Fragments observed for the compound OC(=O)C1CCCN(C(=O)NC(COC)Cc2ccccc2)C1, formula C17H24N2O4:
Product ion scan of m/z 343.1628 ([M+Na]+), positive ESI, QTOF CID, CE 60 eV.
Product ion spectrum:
67.043(4) "C4H5N+" / 80.049(7) "C5H6N+" / 82.064(6) "C5H8N+" / 84.055(6) / 92.048(5) "C6H6N+" / 94.066(100) "C6H8N+" / 103.054(4) "C8H7+" / 113.055(5) / 125.094(5) / 125.097(5) /
137.014(4) / 140.121(5) / 168.111(17) / 168.116(12) / 211.149(5) / 211.154(4)
